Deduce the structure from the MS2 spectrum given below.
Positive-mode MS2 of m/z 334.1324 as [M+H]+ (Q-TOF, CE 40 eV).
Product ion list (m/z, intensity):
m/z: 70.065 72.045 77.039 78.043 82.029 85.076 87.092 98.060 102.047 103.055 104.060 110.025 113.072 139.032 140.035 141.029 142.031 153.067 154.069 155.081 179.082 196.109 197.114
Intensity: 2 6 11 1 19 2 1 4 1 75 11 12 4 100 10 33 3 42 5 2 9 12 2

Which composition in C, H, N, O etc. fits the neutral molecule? C17H20ClN3O2
Compound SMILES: Cc1cc(C(=O)N2CCN(C(C)c3cccc(Cl)c3)CC2)on1
